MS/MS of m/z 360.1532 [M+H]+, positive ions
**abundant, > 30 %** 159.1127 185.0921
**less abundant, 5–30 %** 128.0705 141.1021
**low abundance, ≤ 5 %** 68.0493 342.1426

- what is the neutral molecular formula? C16H20F3N3O3
- Determine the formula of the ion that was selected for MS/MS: C16H21F3N3O3+
- Canonical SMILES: CNC(=O)CC1CN(C(=O)NCc2cccc(C(F)(F)F)c2)CC1O
- Instrument: Orbitrap ID-X
- Energy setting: NCE 20
